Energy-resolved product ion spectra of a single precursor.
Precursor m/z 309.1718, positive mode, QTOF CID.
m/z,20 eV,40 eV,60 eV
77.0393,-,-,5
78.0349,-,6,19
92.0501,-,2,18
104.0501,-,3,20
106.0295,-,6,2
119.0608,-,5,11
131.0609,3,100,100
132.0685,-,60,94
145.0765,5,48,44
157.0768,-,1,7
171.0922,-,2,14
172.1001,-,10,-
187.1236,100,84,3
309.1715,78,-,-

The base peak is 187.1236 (C12H15N2+) when the collision energy is low and 131.0609 (C8H7N2+) when it is high.
Q: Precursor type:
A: [M+H]+
Q: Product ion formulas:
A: 187.1236 C12H15N2+; 171.0922 C11H11N2+; 145.0765 C9H9N2+; 132.0685 C8H8N2+; 131.0609 C8H7N2+; 119.0608 C7H7N2+; 92.0501 C6H6N+; 78.0349 C5H4N+
Q: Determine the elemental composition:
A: C18H20N4O
Q: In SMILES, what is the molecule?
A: CC(C)CC(NC(=O)c1ccccn1)c1nc2ccccc2[nH]1
Q: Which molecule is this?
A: N-[1-(1H-1,3-benzodiazol-2-yl)-3-methylbutyl]pyridine-2-carboxamide
